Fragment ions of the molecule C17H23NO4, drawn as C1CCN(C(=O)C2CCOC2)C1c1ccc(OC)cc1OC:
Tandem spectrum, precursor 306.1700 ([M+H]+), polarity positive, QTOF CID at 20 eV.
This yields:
70.066 31 C4H8N+
99.044 3 C5H7O2+
116.071 2 C5H10NO2+
128.071 2 C6H10NO2+
151.076 4 C9H11O2+
168.103 38 C9H14NO2+
191.108 100 C12H15O2+
208.134 19 C12H18NO2+
306.171 37 C17H24NO4+
